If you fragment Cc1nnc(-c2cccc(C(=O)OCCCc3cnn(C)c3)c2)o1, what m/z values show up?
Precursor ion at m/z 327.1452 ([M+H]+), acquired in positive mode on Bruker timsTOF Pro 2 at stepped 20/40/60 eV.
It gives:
|m/z (Th)|RelativeIntensity|ion|
|-----|-----|-----|
|90.035|0.034|C6H4N+|
|95.061|0.497|C5H7N2+|
|118.029|0.025||
|123.092|0.262|C7H11N2+|
|149.024|0.034||
|159.056|0.034|C9H7N2O+|
|187.051|0.289|C10H7N2O2+|
|205.062|0.021|C10H9N2O3+|
|327.146|1.000|C17H19N4O3+|
CCS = 170.6
